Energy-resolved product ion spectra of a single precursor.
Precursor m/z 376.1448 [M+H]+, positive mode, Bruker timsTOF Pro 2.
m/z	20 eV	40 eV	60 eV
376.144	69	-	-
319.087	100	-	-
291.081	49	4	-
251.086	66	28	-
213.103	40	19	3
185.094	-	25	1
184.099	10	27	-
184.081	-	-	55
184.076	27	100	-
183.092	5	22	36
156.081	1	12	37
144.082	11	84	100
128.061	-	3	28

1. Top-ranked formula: C17H21N5O3S
2. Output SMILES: N1(S(C)(=O)=O)CCc2c(cccc2-n2nnc(C(=O)NC3CC3)c2C)C1
